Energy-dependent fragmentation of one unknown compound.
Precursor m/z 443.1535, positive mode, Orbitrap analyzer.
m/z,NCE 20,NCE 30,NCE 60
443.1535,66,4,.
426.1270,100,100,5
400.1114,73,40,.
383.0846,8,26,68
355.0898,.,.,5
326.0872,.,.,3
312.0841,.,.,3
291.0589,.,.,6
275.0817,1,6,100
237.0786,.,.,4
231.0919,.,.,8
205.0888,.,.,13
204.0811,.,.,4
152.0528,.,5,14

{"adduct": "[M+H]+", "fragments": "426.1270 C25H20N3O2S+; 400.1114 C23H18N3O2S+; 383.0846 C23H15N2O2S+; 205.0888 C15H11N+; 152.0528 C8H10NS+", "formula": "C25H22N4O2S", "smiles": "CN1CCc2c(sc(NC(=O)c3cc(-c4ccccc4)nc4ccccc34)c2C(N)=O)C1"}
